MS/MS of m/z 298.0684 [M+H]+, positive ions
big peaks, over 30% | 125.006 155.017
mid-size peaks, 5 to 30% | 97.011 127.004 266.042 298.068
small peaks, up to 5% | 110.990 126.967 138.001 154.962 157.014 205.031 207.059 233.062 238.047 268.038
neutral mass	297.0606
candidate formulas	C6H14F3N3O5S (+1.7 ppm), C12H15N3O2S2 (+1.9 ppm), C7H15F3NO6P (+7.5 ppm), C9H17Cl2N5S (+9.9 ppm); 52 CHNOPSFCl formulas within 10 ppm
formula	C12H15N3O2S2
precursor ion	C12H16N3O2S2+
fragments	266.042 C11H12N3OS2+, 155.017 C7H7O2S+, 125.006 C6H5OS+
neutral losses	CH4O (methanol) to 266.042
smiles	CCCc1nnc(SCc2ccsc2C(=O)OC)[nH]1
instrument	Bruker timsTOF Pro 2
collision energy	stepped 20/40/60 eV
ccs	163.0
